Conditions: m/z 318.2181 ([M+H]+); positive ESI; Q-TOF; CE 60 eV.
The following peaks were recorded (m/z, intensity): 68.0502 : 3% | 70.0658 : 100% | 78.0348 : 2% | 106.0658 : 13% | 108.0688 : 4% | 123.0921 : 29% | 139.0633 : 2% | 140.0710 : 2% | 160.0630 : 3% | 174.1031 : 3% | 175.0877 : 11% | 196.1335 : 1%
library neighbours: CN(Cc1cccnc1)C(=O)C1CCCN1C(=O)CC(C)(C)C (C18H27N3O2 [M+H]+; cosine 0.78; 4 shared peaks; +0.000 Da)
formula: C18H27N3O2
fragments: 123.0921 C7H11N2+; 106.0658 C7H8N+; 70.0658 C4H8N+
rdbe: 7
smiles: CCc1cccnc1NC(=O)C1CCCN1C(=O)CC(C)(C)C
